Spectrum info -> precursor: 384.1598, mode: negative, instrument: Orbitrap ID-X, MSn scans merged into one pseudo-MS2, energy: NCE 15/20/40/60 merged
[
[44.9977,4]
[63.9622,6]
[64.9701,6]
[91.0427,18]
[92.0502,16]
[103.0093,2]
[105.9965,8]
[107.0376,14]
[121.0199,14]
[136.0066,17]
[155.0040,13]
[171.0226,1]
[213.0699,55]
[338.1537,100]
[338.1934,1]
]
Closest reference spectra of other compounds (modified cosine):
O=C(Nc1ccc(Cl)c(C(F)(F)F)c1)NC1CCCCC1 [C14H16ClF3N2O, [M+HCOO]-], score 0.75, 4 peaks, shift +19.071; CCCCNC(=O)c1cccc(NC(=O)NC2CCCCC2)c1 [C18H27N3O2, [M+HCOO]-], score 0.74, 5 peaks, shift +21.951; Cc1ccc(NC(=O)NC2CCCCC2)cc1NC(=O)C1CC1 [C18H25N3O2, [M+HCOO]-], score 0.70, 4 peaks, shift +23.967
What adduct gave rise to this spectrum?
[M+HCOO]-
Identify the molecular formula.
C16H25N3O3S
Tentative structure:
CC(C)NS(=O)(=O)c1ccc(NC(=O)NC2CCCCC2)cc1
